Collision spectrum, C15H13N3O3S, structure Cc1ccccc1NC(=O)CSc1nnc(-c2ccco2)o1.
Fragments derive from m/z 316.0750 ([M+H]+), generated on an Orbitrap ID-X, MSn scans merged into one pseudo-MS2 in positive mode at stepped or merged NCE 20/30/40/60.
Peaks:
strong (>30%): 95.0127 149.0341 316.0746 [C15H14N3O3S+]
medium (5-30%): 65.0385 93.0334 118.0653 [C8H8N+] 127.0325 131.0605 133.0760 146.0602 [C9H8NO+] 155.0271 [C6H7N2OS+] 177.0480 209.0013 [C8H5N2O3S+] 238.0972 298.0643 [C15H12N3O2S+]
weak (<5%): 67.0178 [C4H3O+] 93.0212 94.0652 [C6H8N+] 120.0807 [C8H10N+] 210.1023
